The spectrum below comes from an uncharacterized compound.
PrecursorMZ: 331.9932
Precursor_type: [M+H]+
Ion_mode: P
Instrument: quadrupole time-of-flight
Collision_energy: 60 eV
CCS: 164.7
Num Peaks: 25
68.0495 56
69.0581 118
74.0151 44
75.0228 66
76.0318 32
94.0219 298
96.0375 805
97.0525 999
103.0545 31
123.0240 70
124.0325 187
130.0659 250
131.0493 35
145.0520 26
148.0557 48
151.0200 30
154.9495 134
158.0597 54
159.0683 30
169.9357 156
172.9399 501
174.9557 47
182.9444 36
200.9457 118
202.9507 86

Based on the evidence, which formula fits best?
C12H11BrFNO4
Translate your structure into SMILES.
O=C(COc1ccc(Br)cc1F)NC1(C(=O)O)CC1
